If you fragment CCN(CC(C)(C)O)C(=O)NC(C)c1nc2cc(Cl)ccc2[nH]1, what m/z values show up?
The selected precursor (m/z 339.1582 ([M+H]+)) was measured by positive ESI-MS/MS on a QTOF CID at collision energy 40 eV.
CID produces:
# S, over 30%
100.1128 / 179.0377
# M, 5 to 30%
118.1232 / 222.0431
# W, up to 5%
98.0971 / 126.0921 / 143.1185 / 144.1018
Collision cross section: 184.2
